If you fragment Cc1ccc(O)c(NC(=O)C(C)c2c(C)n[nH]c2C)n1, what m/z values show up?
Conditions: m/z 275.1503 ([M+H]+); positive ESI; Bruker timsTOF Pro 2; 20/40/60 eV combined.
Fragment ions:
large [over 30%]: m/z 123.0925 [C7H11N2+]; 125.0717 [C6H9N2O+]; 275.1514 [C14H19N4O2+]
medium [5 to 30%]: m/z 151.0873 [C8H11N2O+]
small [up to 5%]: m/z 80.0503 [C5H6N+]; 82.0659 [C5H8N+]; 107.0609 [C6H7N2+]; 108.0449 [C6H6NO+]
CCS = 163.9
